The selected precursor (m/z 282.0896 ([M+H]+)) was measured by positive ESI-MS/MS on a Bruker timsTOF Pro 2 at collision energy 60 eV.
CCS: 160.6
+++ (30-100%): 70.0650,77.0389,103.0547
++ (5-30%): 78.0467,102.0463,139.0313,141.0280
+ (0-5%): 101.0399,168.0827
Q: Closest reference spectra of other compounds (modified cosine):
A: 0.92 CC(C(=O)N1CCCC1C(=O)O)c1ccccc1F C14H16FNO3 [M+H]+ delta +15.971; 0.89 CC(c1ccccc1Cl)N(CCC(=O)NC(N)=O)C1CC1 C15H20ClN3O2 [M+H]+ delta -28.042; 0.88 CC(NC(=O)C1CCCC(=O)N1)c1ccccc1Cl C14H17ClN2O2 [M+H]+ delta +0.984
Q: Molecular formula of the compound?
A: C14H16ClNO3
Q: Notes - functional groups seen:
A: carboxylic acid, amide, benzene ring, pyrrolidine, aryl chloride
Q: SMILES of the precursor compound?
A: CC(C(=O)N1CCCC1C(=O)O)c1cccc(Cl)c1
